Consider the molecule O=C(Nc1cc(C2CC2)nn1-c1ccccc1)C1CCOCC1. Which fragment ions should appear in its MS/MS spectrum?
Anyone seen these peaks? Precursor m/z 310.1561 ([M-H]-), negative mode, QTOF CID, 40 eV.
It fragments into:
# Large [above 30% of base peak]
310.1556, 198.1035
# Medium [5-30%]
216.1132
# Small [below 5%]
262.1352, 260.1213, 224.0831, 197.0950, 186.1041, 141.0463, 107.0600, 93.0326
CCS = 182.2
